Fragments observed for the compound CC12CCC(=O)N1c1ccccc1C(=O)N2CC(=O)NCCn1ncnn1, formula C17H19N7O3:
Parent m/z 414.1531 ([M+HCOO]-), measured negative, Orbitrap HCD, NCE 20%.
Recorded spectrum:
tall, >30%	69.020
medium, 5-30%	44.998, 368.148
